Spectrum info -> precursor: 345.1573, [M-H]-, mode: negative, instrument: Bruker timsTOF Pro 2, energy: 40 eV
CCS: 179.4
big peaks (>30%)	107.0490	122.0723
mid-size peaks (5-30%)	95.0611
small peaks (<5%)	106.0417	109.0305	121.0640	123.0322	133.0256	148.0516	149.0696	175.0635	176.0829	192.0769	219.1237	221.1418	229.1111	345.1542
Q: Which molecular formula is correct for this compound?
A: C17H22N4O4
Q: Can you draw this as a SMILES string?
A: N1(c2cnn(C)c2)C(C(=O)O)CCC1C(=O)N(CC)Cc1ccoc1
